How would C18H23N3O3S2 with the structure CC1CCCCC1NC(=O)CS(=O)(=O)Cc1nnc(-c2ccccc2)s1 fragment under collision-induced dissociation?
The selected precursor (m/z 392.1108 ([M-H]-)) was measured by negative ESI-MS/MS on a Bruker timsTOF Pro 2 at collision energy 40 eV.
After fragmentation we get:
135.015 <12.2>
146.018 <3.0>
159.025 <4.6>
160.036 <80.7>
175.035 <100.0> = C9H7N2S-
189.050 <90.9>
Ion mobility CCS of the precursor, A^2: 192.0
